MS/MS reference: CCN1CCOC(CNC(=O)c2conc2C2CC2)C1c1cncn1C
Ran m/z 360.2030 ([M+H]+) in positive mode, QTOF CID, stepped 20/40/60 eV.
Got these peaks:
{"mz_values": [126.0918, 360.2036, 289.1300, 83.0603, 125.0713, 98.0601, 109.0764, 96.0683, 196.1445, 123.0553, 136.0395, 95.0607], "intensity_values": [100, 72, 44, 22, 15, 10, 8, 8, 8, 5, 5, 5], "label": ["C7H12NO+", "C18H26N5O3+", "C14H17N4O3+", "C4H7N2+", "C6H9N2O+", "C5H8NO+", "C6H9N2+", "C5H8N2+", "C10H18N3O+", "C6H7N2O+", "C7H6NO2+", "C5H7N2+"]}
